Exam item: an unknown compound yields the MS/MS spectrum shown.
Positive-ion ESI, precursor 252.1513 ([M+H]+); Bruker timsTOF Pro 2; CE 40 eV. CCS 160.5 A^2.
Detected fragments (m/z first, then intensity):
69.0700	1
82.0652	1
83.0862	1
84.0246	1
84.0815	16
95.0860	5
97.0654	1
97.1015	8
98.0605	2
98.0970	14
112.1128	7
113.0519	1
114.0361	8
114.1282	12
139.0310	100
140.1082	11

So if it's [M+H]+, the molecule itself is 252.1513 - 1.0073 = 251.1440 Da.
Exam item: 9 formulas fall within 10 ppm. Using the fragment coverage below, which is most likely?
C15H22ClN -0.2 ppm, 87%
C10H19F2N3O2 -2.0 ppm, 42%
C13H18FN3O +2.5 ppm, 100%
C16H17N3 +7.1 ppm, 92%
C8H21N5O2S +9.7 ppm, 95%
C13H18FN3O explains the most fragment signal, so it is taken as the formula (+2.5 ppm, 6 rings plus double bonds).
Annotated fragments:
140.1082 C8H14NO+, loss of C5H5FN2
139.0310 C6H4FN2O+, loss of C7H15N
114.1282 C7H16N+, loss of C6H3FN2O
98.0970 C6H12N+, loss of C7H7FN2O
84.0815 C5H10N+, loss of C8H9FN2O
The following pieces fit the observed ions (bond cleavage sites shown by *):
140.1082 *C(=O)N1CCCC(C)CC1
139.0310 *C(=O)Nc1ccncc1F
114.1282 *N1CCCC(C)CC1
98.0970 *C1CCCN(*)CC1
Everything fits CC1CCCN(C(=O)Nc2ccncc2F)CC1, a C13H18FN3O molecule.
